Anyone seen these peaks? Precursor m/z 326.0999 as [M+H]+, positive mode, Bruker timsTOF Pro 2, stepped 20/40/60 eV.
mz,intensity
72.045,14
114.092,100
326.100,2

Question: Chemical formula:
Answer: C14H19N3O2S2
Question: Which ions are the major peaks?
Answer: 114.092 C6H12NO+, 72.045 C3H6NO+
Question: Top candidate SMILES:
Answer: CCn1c(SCCCC(=O)N(C)C)nc2ccsc2c1=O
